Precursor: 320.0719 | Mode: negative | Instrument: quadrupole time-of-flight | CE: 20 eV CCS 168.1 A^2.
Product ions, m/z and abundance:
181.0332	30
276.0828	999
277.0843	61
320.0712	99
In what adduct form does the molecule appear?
[M-H]-
Formulas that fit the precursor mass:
C14H21ClFNS2 (+1.2 ppm), C10H22F2NO2PS2 (-1.8 ppm), C14H15N3O4S (+2.6 ppm), C17H12ClN5 (+3.3 ppm), C10H21ClFNO5S (-6.6 ppm); 72 CHNOPSFCl formulas within 10 ppm
Which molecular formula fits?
C14H15N3O4S
Peak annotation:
276.0828 C13H14N3O2S-, 181.0332 C9H9O2S-
Neutral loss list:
CO2 (carbon dioxide) to 276.0828
double_bond_equivalents:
9
Give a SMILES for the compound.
Cn1ncc(NS(=O)(=O)c2ccc3c(c2)CCC3)c1C(=O)O
